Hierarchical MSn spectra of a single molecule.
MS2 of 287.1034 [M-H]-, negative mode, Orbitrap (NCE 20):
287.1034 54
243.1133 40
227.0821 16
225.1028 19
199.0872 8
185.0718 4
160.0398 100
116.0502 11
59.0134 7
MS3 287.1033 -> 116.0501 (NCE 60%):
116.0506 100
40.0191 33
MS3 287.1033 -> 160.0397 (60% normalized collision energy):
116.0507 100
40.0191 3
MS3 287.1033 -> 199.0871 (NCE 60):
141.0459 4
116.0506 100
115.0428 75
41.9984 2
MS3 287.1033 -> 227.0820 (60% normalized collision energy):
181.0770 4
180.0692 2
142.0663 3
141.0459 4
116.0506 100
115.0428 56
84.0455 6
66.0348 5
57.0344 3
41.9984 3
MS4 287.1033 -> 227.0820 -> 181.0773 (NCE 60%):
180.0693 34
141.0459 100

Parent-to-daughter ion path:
C15H15N2O4- -(C7H9NO4)-> C8H6N-
C15H15N2O4- -(C3H4O3)-> C12H11N2O-
C15H15N2O4- -(C2H4O2)-> C13H11N2O2- -(CH2O2)-> C12H9N2-
Elemental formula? C15H16N2O4. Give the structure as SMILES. O=C(O)CC1CN(C(=O)c2cc3ccccc3[nH]2)CCO1.
